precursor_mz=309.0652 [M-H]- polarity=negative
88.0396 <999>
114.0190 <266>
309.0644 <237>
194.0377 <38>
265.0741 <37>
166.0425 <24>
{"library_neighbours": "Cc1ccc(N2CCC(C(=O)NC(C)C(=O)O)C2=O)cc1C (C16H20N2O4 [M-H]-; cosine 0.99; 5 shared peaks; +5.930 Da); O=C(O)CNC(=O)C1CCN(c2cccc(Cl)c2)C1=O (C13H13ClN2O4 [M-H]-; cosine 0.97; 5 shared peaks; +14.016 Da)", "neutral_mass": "310.0720", "candidate_formulas": "C14H15ClN2O4 (+1.4 ppm), C14H15ClF4O (-7.4 ppm), C11H14F3N2O3P (+9.9 ppm); 66 CHNOPSFCl formulas within 10 ppm", "formula": "C14H15ClN2O4", "fragments": "265.0741 C13H14ClN2O2-; 194.0377 C10H9ClNO-; 114.0190 C4H4NO3-; 88.0396 C3H6NO2-", "smiles": "CC(NC(=O)C1CCN(c2cccc(Cl)c2)C1=O)C(=O)O", "name": "(2S)-2-{[1-(3-chlorophenyl)-2-oxopyrrolidin-3-yl]formamido}propanoic acid", "instrument": "Bruker timsTOF Pro 2", "collision_energy": "stepped 20/40/60 eV", "ccs": "171.5"}
